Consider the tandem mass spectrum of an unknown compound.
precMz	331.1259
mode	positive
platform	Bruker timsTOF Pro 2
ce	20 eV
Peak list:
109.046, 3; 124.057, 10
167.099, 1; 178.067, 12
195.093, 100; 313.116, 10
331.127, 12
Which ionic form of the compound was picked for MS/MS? [M+H]+
Formula, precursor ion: C18H17F2N2O2+
Deduce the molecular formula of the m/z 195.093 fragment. C10H12FN2O+
Formula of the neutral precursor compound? C18H16F2N2O2
Q: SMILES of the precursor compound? O=C(Cc1ccccc1F)NC1CCN(c2ccccc2F)C1=O
